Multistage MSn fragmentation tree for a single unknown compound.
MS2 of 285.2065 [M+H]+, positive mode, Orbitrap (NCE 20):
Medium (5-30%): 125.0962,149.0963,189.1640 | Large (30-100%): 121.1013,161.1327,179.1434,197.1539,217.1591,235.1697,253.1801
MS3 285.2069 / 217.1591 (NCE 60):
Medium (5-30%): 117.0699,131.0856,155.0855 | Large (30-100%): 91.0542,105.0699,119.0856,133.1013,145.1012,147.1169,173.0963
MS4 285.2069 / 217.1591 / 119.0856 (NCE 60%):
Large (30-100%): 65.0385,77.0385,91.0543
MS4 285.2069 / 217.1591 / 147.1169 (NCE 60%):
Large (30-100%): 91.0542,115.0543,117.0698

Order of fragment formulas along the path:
C16H29O4+, minus CH8O3 gives C15H21O+, minus C6H10O gives C9H11+
C16H29O4+, minus CH8O3 gives C15H21O+, minus C4H6O gives C11H15+
{"formula": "C16H28O4", "class": "Organoheterocyclic compounds > Oxepanes", "smiles": "C1(O)CCC2CCC3OC2(OC3CCCCCC)C1O"}
